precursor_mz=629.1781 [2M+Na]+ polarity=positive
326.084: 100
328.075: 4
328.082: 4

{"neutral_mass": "303.0941", "formula": "C13H18FNO4S", "instrument": "Bruker timsTOF Pro 2", "collision_energy": "20/40/60 eV combined", "ccs": "234.2"}
